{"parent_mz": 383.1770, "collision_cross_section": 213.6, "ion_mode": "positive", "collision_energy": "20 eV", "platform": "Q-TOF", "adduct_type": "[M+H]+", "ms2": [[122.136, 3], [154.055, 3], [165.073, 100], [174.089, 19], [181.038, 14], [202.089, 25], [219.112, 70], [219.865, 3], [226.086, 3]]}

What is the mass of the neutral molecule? 382.1693
What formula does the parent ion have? C22H24FN2O3+
List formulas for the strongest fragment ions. 219.112 C12H15N2O2+; 181.038 C11H5N2O+; 165.073 C10H10FO+
Which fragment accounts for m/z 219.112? C12H15N2O2+
Interpret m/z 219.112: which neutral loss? C10H9FO
Determine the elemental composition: C22H23FN2O3
Equivalents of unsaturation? 12
Functional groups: amide; benzene ring; aryl fluoride
Top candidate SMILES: O=C(Cc1ccc(NC(=O)C2CC2)cc1)NC1CCCOc2cc(F)ccc21
